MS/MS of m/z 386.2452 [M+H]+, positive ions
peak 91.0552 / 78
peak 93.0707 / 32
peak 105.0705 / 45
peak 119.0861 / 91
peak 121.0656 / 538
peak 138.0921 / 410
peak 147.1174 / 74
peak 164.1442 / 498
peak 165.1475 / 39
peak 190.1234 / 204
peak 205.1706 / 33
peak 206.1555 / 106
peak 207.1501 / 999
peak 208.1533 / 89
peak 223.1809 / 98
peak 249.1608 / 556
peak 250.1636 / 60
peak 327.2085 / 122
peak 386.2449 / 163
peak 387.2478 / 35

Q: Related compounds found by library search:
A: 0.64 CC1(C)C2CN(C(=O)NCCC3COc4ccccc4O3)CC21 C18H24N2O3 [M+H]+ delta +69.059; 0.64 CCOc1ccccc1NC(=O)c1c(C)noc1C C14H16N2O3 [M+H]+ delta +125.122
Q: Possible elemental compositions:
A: C15H31N9OS (+1.8 ppm), C22H31N3O3 (+3.6 ppm), C19H32F5NO (-6.4 ppm), C14H30F3N7O2 (-8.8 ppm); 44 CHNOPSFCl formulas within 10 ppm
Q: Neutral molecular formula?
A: C22H31N3O3
Q: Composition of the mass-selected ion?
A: C22H32N3O3+
Q: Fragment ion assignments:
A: 249.1608 C14H21N2O2+, 207.1501 C12H19N2O+, 164.1442 C11H18N+, 138.0921 C8H12NO+, 121.0656 C8H9O+
Q: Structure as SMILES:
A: CC(=O)NC1(CNC(=O)NCCc2ccc(O)cc2)C2CC3CC(C2)CC1C3
Q: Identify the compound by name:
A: N-{2-[({[2-(4-hydroxyphenyl)ethyl]carbamoyl}amino)methyl]adamantan-2-yl}acetamide
Q: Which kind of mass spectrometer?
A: Bruker timsTOF Pro 2
Q: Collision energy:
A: 20/40/60 eV combined
Q: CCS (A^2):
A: 186.5
